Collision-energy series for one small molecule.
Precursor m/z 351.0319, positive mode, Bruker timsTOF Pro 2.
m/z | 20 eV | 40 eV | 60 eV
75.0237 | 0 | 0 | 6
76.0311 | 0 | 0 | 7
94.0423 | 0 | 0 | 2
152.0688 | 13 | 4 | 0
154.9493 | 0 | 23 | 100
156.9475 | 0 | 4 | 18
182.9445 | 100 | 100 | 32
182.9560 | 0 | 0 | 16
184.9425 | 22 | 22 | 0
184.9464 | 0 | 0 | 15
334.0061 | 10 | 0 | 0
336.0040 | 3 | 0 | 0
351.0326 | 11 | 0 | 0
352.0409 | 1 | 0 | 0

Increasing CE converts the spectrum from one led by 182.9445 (C7H4BrO+) to one led by 154.9493 (C6H4Br+).
1. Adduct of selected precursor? [M+H]+
2. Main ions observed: 182.9445 C7H4BrO+; 154.9493 C6H4Br+; 152.0688 C6H9F3N+
3. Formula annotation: C13H14BrF3N2O
4. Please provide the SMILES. NC1CCC(C(F)(F)F)N(C(=O)c2ccccc2Br)C1
